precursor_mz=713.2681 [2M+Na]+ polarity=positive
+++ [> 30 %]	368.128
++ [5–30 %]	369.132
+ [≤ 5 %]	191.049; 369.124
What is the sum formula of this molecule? C19H20FNO4
Instrument: Bruker timsTOF Pro 2
Collision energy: 40 eV
CCS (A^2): 251.8
